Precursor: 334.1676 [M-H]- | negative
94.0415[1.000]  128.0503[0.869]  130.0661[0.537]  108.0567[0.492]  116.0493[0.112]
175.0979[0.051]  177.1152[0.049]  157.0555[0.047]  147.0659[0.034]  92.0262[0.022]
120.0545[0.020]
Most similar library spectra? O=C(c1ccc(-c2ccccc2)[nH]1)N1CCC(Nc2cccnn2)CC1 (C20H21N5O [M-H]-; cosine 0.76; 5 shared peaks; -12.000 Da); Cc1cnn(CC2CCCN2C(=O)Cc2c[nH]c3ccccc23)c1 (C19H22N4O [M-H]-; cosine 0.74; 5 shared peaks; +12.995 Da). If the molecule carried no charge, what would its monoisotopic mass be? 335.1746. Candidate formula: C19H21N5O. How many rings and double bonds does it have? 12. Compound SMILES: C1(NC(=O)Cc2c[nH]c3ccccc23)CCCN(c2ncccn2)C1. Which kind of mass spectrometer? Bruker timsTOF Pro 2. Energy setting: 60 eV. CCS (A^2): 174.9.
